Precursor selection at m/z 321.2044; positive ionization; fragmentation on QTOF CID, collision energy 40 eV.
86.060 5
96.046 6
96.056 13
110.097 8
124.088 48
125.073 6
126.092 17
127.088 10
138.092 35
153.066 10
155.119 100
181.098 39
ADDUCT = [M+H]+
FORMULA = C15H24N6O2
FRAGMENTS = 181.098 C9H13N2O2+; 155.119 C8H15N2O+; 124.088 C6H10N3+
GROUPS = lactam; urea; pyrrolidine
SMILES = Cc1nn(CC)nc1CNC(=O)N1CCC(N2CCCC2=O)C1
